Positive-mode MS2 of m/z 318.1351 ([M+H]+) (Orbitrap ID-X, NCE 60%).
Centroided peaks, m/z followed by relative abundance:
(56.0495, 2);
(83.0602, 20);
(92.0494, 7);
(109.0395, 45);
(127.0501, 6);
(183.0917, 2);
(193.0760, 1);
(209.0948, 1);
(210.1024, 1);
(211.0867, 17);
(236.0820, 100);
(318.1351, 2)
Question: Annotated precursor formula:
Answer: C18H16N5O+
Question: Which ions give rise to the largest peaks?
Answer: 236.0820 C14H10N3O+, 109.0395 C5H5N2O+, 83.0602 C4H7N2+
Question: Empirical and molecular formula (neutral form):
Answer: C18H15N5O
Question: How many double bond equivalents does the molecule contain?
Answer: 14
Question: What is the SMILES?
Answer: c1cc(NC(=O)c2ccn(C)n2)ccc1-c1nc2ccccc2[nH]1
